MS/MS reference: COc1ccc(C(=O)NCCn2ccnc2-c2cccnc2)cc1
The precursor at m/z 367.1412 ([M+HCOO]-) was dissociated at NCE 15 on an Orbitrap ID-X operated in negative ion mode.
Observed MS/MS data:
major (30-100%) at m/z 321.136 [C18H17N4O2-] 44.998 144.056 [C8H6N3-].
